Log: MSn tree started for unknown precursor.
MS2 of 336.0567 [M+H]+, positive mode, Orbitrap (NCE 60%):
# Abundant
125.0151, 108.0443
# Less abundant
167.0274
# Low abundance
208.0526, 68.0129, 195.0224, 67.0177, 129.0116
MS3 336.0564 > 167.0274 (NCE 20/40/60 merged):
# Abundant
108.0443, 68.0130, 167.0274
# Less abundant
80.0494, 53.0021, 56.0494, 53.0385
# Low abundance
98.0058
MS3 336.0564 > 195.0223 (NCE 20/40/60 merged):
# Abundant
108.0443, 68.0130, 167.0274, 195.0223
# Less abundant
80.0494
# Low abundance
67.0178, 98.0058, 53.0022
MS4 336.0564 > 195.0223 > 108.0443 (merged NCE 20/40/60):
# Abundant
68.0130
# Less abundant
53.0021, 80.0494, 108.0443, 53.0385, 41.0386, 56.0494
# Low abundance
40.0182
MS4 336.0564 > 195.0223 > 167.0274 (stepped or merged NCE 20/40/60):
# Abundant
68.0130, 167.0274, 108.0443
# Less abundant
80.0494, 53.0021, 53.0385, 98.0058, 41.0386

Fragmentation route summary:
C15H15ClN3O2S+ -(C8H8ClNO)-> C7H7N2OS+
C15H15ClN3O2S+ -(C7H8ClN)-> C8H7N2O2S+ -(CO)-> C7H7N2OS+
Determine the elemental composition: C15H14ClN3O2S
Write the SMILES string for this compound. S1CC(CC(=O)NCc2ccccc2Cl)n2c1nccc2=O
